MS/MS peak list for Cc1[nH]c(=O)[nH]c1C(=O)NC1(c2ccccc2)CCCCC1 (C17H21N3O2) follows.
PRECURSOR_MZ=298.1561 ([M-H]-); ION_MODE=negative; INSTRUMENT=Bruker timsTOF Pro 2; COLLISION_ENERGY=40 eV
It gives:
97.0410 1.00 C4H5N2O-
96.0333 0.54 C4H4N2O-
139.0393 0.35 C5H5N3O2-
298.1556 0.04 C17H20N3O2-
